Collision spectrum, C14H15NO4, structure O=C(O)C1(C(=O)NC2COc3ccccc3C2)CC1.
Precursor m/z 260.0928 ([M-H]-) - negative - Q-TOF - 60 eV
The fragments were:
[83.050,4] | [84.045,100] | [93.033,12] | [106.041,13] | [107.049,25] | [110.061,11] | [119.049,28]
CCS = 174.3
